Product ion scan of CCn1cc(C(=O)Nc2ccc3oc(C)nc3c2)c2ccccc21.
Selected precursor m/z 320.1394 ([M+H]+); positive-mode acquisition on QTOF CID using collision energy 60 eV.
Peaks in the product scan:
                  m/z    Relative intensity                 label
=================================================================
               89.040                    16
               91.055                     4
              115.055                     3                 C9H7+
              116.050                    72                C8H6N+
              118.066                     6                C8H8N+
              129.058                    17                C9H7N+
              143.074                     8               C10H9N+
              144.045                   100               C9H6NO+
              144.081                     8              C10H10N+
              147.056                     3              C8H7N2O+
              157.053                    10              C10H7NO+
              172.076                    62             C11H10NO+
